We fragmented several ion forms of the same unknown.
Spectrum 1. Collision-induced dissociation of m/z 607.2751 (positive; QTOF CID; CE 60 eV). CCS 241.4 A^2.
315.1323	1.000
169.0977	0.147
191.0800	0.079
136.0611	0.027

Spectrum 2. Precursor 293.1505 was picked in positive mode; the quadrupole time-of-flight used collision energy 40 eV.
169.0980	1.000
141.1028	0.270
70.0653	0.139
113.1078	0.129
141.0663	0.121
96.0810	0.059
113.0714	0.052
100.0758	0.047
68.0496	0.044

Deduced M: 292.1429 from 607.2751 as [2M+Na]+; 292.1432 from 293.1505 as [M+H]+.
Top-ranked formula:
C15H20N2O4
Top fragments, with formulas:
from the [2M+Na]+ precursor, 315.1323 C15H20N2NaO4+, 191.0800 C8H12N2NaO2+, 169.0977 C8H13N2O2+
2D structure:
CCN1CCN(CCOc2cccc(OC)c2)C(=O)C1=O
What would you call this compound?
1-ethyl-4-[2-(3-methoxyphenoxy)ethyl]piperazine-2,3-dione
